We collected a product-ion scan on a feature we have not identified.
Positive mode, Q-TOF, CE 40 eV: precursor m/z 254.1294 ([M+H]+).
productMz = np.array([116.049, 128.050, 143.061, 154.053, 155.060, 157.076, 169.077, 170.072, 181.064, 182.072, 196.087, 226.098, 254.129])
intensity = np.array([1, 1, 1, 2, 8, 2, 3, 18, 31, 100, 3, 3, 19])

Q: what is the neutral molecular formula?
C15H15N3O
Tentative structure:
N#Cc1cnc2ccccc2c1N1CCC(O)CC1
